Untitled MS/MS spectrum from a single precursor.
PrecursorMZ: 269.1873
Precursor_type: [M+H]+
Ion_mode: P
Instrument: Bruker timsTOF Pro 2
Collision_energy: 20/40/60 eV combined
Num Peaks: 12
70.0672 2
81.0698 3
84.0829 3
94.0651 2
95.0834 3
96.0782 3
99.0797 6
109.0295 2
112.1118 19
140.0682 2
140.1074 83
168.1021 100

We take [M+H]+, so the intact neutral weighs 269.1873 - 1.0073 = 268.1800 Da.
With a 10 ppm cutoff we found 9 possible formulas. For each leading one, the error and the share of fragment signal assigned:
C7H24N8OS +2.4 ppm, 56%
C14H24N2O3 +5.0 ppm, 94%
C8H25N6O2P +8.8 ppm, 56%
Going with C14H24N2O3 here - most fragments fit it, +5.0 ppm off, RDBE 4.
So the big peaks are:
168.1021 C9H14NO2+, loss of C5H11NO
140.1074 C8H14NO+, loss of C6H11NO2
112.1118 C7H14N+, loss of C7H11NO3
99.0797 C6H11O+, loss of C8H14N2O2
Cleaved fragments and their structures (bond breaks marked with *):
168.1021 *C(=O)CN1CCCCCCC1=O
140.1074 *CN1CCCCCCC1=O
99.0797 *CCCCCC(*)=O
Conclusion: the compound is O=C(CN1CCCCCCC1=O)NCC1CCCO1, formula C14H24N2O3.
